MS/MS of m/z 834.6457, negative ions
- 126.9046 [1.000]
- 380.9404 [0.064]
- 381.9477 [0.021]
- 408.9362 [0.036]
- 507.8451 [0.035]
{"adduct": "[M-H]-", "neutral_mass": "835.6551", "formula": "C20H8I4O5", "class": "Organoheterocyclic compounds > Benzopyrans > 1-benzopyrans", "smiles": "O=C1OC2(c3ccccc31)c1cc(I)c(O)c(I)c1Oc1c2cc(I)c(O)c1I", "name": "Erythrosin B", "instrument": "Orbitrap ID-X", "collision_energy": "NCE 60%"}
